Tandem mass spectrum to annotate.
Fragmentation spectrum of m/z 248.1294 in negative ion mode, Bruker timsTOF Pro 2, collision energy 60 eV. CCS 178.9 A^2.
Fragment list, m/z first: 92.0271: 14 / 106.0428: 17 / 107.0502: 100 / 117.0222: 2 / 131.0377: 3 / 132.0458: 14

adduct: [M-H]-
formula: C14H19NO3
smiles: Cc1cc(O)ccc1C(=O)NC1CCCC1CO
